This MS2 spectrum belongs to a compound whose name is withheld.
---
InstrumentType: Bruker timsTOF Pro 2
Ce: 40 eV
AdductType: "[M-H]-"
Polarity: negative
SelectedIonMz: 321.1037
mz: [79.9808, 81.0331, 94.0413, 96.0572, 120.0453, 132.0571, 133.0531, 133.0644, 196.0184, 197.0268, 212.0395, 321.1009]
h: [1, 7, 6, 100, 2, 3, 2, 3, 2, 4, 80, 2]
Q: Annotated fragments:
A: 212.0395 C9H10NO3S-, 197.0268 C9H9O3S-, 96.0572 C4H6N3-, 94.0413 C4H4N3-
Q: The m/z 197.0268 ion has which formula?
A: C9H9O3S-
Q: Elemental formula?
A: C14H18N4O3S
Q: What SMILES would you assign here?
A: CC1Cc2cc(S(=O)(=O)NCCc3ncnn3C)ccc2O1
